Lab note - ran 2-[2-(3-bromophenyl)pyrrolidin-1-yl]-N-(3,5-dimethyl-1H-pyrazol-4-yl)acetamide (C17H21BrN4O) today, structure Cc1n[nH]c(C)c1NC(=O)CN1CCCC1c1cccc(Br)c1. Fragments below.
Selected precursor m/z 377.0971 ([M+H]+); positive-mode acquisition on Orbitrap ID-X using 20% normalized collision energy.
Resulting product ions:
<112.0868, 10>
<129.0698, 2>
<130.0777, 3>
<208.9961, 5>
<238.0226, 100>
<377.0968, 48>
